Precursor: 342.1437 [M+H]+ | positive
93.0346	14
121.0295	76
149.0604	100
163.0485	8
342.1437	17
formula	C16H18F3N3O2
fragments	163.0485 C6H6F3N2+; 149.0604 C9H9O2+; 121.0295 C7H5O2+
smiles	CCOc1ccc(C(=O)N(C)Cc2nccn2CC(F)(F)F)cc1
instrument	Bruker timsTOF Pro 2
collision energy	stepped 20/40/60 eV
ccs	179.4
